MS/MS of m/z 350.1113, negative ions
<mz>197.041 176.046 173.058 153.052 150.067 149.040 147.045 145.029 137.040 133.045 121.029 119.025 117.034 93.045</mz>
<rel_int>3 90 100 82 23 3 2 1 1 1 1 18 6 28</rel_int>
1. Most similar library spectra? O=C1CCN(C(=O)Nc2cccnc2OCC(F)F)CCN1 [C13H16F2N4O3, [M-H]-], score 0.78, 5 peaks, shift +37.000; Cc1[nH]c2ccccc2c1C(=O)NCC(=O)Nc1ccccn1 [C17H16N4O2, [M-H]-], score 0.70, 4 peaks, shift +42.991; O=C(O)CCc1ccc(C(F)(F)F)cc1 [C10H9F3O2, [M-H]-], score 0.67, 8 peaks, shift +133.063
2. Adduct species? [M-H]-
3. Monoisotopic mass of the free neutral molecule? 351.1195
4. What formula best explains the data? C17H16F3N3O2
5. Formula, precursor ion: C17H15F3N3O2-
6. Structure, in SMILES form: CNC(=O)c1ccc(NC(=O)C(C)c2ccc(C(F)(F)F)cc2)nc1
7. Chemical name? N-methyl-6-{2-[4-(trifluoromethyl)phenyl]propanamido}pyridine-3-carboxamide
8. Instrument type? Orbitrap ID-X
9. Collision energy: NCE 30%
